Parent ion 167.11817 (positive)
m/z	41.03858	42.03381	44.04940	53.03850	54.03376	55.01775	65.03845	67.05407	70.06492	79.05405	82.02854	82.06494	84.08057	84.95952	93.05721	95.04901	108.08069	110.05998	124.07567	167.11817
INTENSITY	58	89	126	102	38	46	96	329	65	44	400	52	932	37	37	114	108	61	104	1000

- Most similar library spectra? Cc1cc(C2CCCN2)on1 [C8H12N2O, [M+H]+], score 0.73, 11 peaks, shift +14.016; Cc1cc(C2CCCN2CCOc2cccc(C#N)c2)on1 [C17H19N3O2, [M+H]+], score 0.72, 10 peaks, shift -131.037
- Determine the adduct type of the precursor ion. [M+H]+
- Molecular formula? C9H14N2O
- What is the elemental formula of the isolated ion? C9H15N2O+
- Motif-indicating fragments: 70.06492 = pyrrolinium (proline/pyrrolidine immonium)
- Structural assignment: Cc1cc(C2CCCN2C)on1
- Instrument: Orbitrap ID-X, MSn scans merged into one pseudo-MS2
- CE: stepped or merged NCE 20/30/40/60
